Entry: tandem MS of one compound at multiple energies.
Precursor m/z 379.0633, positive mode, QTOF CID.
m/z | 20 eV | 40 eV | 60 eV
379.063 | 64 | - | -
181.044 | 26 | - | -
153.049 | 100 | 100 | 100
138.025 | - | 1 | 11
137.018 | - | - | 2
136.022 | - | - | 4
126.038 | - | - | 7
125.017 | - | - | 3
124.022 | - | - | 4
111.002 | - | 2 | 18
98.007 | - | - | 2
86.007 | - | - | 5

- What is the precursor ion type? [M+H]+
- What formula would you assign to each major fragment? 181.044 C8H9N2OS+; 153.049 C7H9N2S+; 138.025 C6H6N2S+; 111.002 C4H3N2S+
- Elemental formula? C16H15ClN4O3S
- Name: N-(6-chloro-3-oxo-3,4-dihydro-2H-1,4-benzoxazin-8-yl)-1-(1,3-thiazol-2-yl)pyrrolidine-2-carboxamide
- SMILES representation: O=C1COc2c(cc(Cl)cc2NC(=O)C2CCCN2c2nccs2)N1
